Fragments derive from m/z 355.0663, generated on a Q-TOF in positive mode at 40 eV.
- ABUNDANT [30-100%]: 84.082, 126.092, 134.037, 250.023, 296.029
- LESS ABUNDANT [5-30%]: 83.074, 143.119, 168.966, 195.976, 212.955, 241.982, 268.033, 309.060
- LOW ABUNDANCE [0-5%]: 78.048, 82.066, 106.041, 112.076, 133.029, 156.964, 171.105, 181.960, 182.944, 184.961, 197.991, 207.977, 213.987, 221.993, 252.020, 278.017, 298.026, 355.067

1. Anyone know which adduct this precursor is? [M+H]+
2. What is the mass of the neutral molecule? 354.0579
3. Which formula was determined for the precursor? C15H20BrN2O3+
4. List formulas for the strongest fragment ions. 296.029 C13H15BrNO2+, 250.023 C12H13BrN+, 134.037 C8H6O2+, 126.092 C7H12NO+, 84.082 C5H10N+
5. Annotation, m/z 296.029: C13H15BrNO2+
6. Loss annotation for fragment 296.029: C2H5NO
7. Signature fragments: 84.082 = tetrahydropyridinium (piperidine type)
8. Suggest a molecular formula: C15H19BrN2O3
9. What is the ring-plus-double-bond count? 7
10. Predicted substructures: carboxylic acid, amide, tertiary amine, benzene ring, piperidine, aryl bromide
11. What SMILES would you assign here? CC(=O)NC1CCCN(C(C(=O)O)c2cccc(Br)c2)C1
